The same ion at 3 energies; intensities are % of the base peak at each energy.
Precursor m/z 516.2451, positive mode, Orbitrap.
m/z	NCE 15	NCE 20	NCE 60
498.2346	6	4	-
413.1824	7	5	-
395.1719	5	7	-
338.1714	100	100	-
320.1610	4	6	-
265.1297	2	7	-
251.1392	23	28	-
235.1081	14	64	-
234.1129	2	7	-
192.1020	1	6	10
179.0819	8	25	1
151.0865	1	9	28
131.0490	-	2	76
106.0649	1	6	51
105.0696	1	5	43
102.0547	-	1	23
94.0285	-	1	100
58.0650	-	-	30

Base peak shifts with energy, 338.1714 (C16H24N3O5+) first, then 94.0285 (C5H4NO+) at the top of the ramp.
{"adduct": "[M+H]+", "formula": "C25H33N5O7", "smiles": "CCC(NC(=O)CC(NC(=O)C(CO)NC(=O)C(CC)NC(=O)c1ccc[nH]1)c1ccccc1)C(=O)O", "name": "Asterinin D", "main_genus": "Aster"}
